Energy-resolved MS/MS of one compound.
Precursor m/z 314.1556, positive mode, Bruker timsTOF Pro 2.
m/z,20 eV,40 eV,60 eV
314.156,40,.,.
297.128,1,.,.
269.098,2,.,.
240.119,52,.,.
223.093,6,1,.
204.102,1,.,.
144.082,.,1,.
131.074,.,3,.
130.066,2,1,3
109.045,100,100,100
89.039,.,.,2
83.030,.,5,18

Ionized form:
[M+H]+
Product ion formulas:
240.119 C16H15FN+; 109.045 C7H6F+
What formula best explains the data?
C19H20FNO2
Structure, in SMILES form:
CCOC(=O)C1(NCc2ccc(F)cc2)Cc2ccccc2C1
